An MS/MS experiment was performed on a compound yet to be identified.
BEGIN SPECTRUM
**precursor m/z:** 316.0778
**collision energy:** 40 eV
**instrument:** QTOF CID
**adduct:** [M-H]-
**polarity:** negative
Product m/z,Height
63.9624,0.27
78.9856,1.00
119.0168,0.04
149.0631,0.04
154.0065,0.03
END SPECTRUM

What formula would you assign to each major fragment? 154.0065 C7H5ClNO-, 149.0631 C6H13O2S-, 119.0168 C4H7O2S-, 78.9856 CH3O2S-, 63.9624 O2S-. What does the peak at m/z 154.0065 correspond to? C7H5ClNO-. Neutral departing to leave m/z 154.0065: C7H14O2S. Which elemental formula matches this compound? C14H20ClNO3S. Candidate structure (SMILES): CCC(CC)(CNC(=O)c1cccc(Cl)c1)S(C)(=O)=O.
